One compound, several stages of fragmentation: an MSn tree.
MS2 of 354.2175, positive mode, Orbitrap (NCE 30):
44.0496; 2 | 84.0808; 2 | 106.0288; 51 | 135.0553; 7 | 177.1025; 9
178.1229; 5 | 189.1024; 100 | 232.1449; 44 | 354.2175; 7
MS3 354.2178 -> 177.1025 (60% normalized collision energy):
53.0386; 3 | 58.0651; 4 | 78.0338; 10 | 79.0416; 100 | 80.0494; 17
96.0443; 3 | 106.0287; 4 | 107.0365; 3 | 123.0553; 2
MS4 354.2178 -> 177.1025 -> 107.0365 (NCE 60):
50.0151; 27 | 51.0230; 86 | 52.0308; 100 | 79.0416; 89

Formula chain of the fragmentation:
C21H28N3O2+ -(C11H15NO)-> C10H13N2O+ -(C4H8N)-> C6H5NO+
adduct: [M+H]+
formula: C21H27N3O2
smiles: Cc1ccc(C)c(OCCNC2CCN(C(=O)c3ccncc3)CC2)c1
